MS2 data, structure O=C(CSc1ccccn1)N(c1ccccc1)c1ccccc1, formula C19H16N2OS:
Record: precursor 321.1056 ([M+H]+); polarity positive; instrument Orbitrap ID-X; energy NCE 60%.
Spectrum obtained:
96.0441 ... 113
124.0213 ... 1000 C6H6NS+
152.0164 ... 97 C7H6NOS+
